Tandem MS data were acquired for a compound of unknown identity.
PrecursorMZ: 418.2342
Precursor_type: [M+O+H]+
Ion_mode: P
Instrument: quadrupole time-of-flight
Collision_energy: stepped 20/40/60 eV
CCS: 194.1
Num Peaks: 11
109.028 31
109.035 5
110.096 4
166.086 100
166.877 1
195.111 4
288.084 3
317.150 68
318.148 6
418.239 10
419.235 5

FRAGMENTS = 317.150 C17H21N2O4+, 195.111 C10H15N2O2+, 166.086 C9H12NO2+, 110.096 C7H12N+, 109.028 C6H5O2+
FORMULA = C22H31N3O4
RDBE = 9
SMILES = Cc1occc1C(=O)N(C)CCN(CCN1CCCCC1)C(=O)c1ccoc1C
